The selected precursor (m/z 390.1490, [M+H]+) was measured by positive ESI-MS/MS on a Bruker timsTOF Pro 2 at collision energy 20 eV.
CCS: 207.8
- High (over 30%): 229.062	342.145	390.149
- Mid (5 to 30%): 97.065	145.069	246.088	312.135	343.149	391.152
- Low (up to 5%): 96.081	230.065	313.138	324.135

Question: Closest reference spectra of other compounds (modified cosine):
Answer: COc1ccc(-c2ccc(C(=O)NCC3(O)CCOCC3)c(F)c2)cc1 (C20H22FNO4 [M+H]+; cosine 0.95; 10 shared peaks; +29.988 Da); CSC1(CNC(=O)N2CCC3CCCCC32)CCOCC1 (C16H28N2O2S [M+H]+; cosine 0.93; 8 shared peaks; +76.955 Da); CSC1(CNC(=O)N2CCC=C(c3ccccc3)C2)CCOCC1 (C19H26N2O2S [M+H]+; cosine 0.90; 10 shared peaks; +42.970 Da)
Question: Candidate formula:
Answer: C19H23N3O4S
Question: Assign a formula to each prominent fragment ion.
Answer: 342.145 C18H20N3O4+; 312.135 C17H18N3O3+; 229.062 C12H9N2O3+; 145.069 C7H13OS+; 97.065 C6H9O+
Question: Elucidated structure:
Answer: C1CC(CNC(=O)c2ccc(-n3ncc(C(=O)O)c3C)cc2)(SC)CCO1
